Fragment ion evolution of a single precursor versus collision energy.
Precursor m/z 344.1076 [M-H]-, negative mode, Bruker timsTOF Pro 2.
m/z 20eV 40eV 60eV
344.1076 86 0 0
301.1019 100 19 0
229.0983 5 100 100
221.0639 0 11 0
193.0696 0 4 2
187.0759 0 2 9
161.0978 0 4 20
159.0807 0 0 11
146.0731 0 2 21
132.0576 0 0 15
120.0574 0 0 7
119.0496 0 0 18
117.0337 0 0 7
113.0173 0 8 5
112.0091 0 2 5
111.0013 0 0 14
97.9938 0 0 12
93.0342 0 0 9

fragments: 301.1019 C16H17N2O2S-; 161.0978 C11H13O-; 159.0807 C11H11O-; 119.0496 C8H7O-; 111.0013 C4H3N2S-
formula: C17H19N3O3S
smiles: CC1CC1c1ccc(C2CC2C(=O)Nc2nc(CC(N)=O)cs2)o1
